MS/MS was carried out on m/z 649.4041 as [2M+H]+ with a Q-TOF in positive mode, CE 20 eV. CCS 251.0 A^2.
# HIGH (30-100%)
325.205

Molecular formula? C16H28N4OS
Which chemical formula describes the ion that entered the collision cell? C32H57N8O2S2+
